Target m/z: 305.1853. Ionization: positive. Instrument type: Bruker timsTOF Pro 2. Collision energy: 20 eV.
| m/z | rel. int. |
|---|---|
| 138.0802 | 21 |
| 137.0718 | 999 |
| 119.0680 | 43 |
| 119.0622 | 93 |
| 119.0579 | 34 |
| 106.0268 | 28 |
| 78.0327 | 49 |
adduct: [M+H]+
formula: C17H24N2O3
smiles: CCOC(=O)CC1(N(C)C(=O)c2ccccn2)CCCCC1
